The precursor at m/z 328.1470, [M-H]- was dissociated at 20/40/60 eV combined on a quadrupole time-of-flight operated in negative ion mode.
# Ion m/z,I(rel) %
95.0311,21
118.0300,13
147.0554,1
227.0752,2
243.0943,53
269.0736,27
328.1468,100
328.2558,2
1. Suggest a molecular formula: C18H20FN3O2
2. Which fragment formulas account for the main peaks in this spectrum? 269.0736 C15H10FN2O2-; 243.0943 C14H12FN2O-; 118.0300 C7H4NO-; 95.0311 C6H4F-
3. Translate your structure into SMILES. c1cc(CNC(=O)NC(C)C)cc(NC(=O)c2ccc(F)cc2)c1
